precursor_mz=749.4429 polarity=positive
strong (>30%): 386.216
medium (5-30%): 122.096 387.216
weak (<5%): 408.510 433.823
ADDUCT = [2M+Na]+
FORMULA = C18H29N5O3
FRAGMENTS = 386.216 C18H29N5NaO3+; 122.096 C8H12N+
RDBE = 7
SMILES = COC1CC(c2nc(C)no2)N(CC(=O)NC2CCN(C3CC3)CC2)C1
INSTRUMENT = Bruker timsTOF Pro 2
COLLISION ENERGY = 60 eV
CCS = 281.2
